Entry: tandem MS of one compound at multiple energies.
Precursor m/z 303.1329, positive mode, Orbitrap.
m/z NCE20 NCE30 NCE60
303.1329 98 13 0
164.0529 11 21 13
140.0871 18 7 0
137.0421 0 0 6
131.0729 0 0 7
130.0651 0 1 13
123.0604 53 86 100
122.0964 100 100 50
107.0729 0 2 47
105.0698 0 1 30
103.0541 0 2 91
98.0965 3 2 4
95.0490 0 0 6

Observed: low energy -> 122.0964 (C8H12N+) base peak; high energy -> 123.0604 (C8H8F+) base peak.
So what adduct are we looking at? [M+H]+. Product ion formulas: 164.0529 C9H10NS+; 140.0871 C8H11FN+; 123.0604 C8H8F+; 122.0964 C8H12N+; 107.0729 C7H9N+; 105.0698 C8H9+; 103.0541 C8H7+. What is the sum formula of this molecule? C17H19FN2S. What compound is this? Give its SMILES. Fc1ccc(CCNC(=S)Nc2cc(C)ccc2C)cc1.
